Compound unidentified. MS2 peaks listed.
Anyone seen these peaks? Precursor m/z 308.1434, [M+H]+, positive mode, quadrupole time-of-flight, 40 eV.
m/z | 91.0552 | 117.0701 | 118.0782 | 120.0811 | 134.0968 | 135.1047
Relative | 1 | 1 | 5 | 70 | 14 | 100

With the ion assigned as [M+H]+, the free molecule has mass 308.1434 - 1.0073 = 307.1361.
Mass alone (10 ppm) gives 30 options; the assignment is C15H21N3O2S, error +2.2 ppm, RDBE 7.
Fragment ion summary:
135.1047 C9H13N+, loss of C6H9N2O2S
134.0968 C9H12N+, loss of C6H10N2O2S
120.0811 C8H10N+, loss of C7H12N2O2S
118.0782 C9H10+, loss of C6H12N3O2S
Match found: C15H21N3O2S / CCn1cc(S(=O)(=O)N(C)c2cc(C)ccc2C)nc1C
